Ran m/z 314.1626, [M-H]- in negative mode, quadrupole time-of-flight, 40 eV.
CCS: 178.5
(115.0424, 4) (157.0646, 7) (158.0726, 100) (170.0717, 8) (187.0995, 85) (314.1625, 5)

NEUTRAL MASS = 315.1695
FORMULA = C16H21N5O2
SMILES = CN1CCOC(C(=O)NCCc2nc(-c3ccccc3)n[nH]2)C1
NAME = 4-methyl-N-[2-(3-phenyl-1H-1,2,4-triazol-5-yl)ethyl]morpholine-2-carboxamide
